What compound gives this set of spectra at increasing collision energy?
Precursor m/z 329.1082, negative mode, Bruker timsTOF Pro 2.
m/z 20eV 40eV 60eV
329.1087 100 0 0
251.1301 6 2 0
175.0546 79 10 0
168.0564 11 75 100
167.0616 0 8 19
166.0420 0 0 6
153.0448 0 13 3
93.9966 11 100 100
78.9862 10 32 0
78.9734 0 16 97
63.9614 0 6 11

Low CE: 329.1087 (C16H17N4O2S-) most intense. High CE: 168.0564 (C10H6N3-) most intense.
Question: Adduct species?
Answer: [M-H]-
Question: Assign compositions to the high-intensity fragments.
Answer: 175.0546 C6H11N2O2S-, 168.0564 C10H6N3-, 167.0616 C11H7N2-, 93.9966 CH4NO2S-, 78.9862 CH3O2S-, 78.9734 HNO2S-, 63.9614 O2S-
Question: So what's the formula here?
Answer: C16H18N4O2S
Question: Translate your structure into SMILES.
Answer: CS(=O)(=O)NC1CCCN(c2c(C#N)cnc3ccccc23)C1
